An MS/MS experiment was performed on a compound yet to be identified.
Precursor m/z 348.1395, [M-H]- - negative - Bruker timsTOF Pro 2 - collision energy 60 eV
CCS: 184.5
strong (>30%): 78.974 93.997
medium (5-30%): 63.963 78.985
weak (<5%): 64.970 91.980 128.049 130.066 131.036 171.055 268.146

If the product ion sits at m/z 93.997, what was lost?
C16H18N2O
Formula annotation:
C17H23N3O3S
What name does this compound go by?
N-{[1-(1-methyl-1H-indole-3-carbonyl)piperidin-2-yl]methyl}methanesulfonamide
Tentative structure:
Cn1cc(C(=O)N2CCCCC2CNS(C)(=O)=O)c2ccccc21
